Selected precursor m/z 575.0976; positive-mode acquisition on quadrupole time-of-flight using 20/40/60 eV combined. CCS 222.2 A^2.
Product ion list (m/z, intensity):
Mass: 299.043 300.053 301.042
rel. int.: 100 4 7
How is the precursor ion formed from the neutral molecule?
[2M+Na]+
Monoisotopic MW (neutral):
276.0544
What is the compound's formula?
C11H11F3N2OS
